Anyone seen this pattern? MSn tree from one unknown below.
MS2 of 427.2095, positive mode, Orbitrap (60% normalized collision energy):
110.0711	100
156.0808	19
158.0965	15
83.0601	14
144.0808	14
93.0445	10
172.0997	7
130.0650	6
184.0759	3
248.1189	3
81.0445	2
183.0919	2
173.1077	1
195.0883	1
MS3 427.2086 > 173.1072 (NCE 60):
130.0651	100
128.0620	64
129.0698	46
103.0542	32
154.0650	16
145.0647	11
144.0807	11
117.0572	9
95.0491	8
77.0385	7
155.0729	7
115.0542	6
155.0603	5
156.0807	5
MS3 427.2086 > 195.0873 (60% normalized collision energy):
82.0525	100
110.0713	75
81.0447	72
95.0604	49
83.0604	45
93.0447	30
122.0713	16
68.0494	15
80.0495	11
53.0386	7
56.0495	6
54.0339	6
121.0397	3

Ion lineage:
C21H27N6O4+ -(C10H14N4O4)-> C11H13N2+
C21H27N6O4+ -(C13H16N2O2)-> C8H11N4O2+
Ion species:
[M+H]+
Formula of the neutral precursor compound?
C21H26N6O4
What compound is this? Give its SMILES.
Cc1[nH]c2ccccc2c1CC(NC(=O)C(N)Cc1cnc[nH]1)C(=O)NC(C)C(=O)O
Putative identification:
His-[D-2-ME-Trp]-Ala
